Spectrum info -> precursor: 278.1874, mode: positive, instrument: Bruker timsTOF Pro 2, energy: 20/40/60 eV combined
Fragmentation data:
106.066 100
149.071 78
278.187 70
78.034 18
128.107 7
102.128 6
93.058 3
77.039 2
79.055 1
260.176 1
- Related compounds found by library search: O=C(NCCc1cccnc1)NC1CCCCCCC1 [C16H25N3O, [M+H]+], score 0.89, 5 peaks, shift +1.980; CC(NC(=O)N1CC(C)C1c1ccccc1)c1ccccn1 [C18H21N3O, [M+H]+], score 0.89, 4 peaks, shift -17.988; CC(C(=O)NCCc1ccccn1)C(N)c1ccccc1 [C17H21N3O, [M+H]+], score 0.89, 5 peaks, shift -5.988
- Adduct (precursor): [M+H]+
- Which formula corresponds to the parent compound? C15H23N3O2
- Report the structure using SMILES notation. CCCCN(CC)C(=O)C(=O)NCCc1ccccn1
